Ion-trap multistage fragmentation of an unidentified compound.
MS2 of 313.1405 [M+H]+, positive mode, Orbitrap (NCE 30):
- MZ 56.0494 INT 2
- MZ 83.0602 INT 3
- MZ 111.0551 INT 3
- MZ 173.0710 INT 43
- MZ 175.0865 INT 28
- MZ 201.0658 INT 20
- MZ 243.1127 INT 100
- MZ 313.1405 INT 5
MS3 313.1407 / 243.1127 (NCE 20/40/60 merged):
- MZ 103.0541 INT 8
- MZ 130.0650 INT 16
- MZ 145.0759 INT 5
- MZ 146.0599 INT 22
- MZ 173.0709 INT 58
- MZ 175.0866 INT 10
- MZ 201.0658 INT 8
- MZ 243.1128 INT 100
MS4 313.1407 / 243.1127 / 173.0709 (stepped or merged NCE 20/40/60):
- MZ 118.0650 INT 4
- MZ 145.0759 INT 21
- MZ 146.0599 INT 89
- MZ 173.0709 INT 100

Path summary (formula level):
C15H17N6O2+, minus CH2N4 gives C14H15N2O2+, minus C4H6O gives C10H9N2O+
{"formula": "C15H16N6O2", "smiles": "N(C(=O)CCCn1cnnn1)c1ccc2c(C)cc(=O)[nH]c2c1"}
